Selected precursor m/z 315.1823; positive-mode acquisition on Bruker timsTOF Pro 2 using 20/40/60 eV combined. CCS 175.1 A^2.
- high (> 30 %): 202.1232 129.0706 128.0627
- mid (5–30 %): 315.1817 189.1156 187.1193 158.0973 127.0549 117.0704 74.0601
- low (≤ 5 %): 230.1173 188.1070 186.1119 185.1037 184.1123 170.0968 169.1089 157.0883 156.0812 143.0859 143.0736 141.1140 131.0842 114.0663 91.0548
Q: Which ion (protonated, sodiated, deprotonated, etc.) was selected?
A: [M+H]+
Q: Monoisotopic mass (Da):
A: 314.1743
Q: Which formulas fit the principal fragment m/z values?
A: 202.1232 C13H16NO+; 189.1156 C10H13N4+; 129.0706 C10H9+; 128.0627 C10H8+; 127.0549 C10H7+
Q: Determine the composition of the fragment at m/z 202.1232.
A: C13H16NO+
Q: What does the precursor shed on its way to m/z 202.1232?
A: C4H7N3O
Q: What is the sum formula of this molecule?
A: C17H22N4O2
Q: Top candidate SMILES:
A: CN(C)c1noc(CN2CCOC3(CCc4ccccc43)C2)n1
